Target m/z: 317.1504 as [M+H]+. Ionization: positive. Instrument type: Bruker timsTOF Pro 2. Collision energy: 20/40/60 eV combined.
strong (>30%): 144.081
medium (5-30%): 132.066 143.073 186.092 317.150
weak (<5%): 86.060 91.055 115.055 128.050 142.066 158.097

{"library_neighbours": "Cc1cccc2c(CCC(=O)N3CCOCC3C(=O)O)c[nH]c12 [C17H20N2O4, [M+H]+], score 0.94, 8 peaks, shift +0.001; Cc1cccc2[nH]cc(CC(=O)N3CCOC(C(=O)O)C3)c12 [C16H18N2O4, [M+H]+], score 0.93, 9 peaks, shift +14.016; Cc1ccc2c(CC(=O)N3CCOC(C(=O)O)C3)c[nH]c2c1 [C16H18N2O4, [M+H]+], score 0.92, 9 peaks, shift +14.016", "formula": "C17H20N2O4", "precursor_ion": "C17H21N2O4+", "smiles": "Cc1ccc2[nH]cc(CCC(=O)N3CCOC(C(=O)O)C3)c2c1"}
